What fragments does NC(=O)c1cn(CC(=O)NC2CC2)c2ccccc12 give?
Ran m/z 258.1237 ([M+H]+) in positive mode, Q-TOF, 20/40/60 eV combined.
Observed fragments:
over 30%: 130.0656 [C9H8N+]
5 to 30%: 77.0387 [C6H5+], 103.0547, 128.0502 [C9H6N+], 144.0449 [C9H6NO+], 173.0714 [C10H9N2O+], 215.1186 [C13H15N2O+], 241.0976 [C14H13N2O2+]
up to 5%: 102.0464, 258.1251 [C14H16N3O2+]
Collision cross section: 162.1
